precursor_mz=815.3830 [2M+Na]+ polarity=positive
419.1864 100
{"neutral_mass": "396.1962", "formula": "C22H25FN4O2", "instrument": "Bruker timsTOF Pro 2", "collision_energy": "20 eV", "ccs": "269.7"}
